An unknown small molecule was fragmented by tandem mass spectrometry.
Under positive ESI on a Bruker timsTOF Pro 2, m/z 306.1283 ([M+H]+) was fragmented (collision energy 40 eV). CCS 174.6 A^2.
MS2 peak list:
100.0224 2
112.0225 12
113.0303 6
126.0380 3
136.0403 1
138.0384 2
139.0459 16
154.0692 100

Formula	C15H19N3O2S
Smiles	CCC(C)(NC(=O)c1cc(C2CC2)on1)c1nc(C)cs1
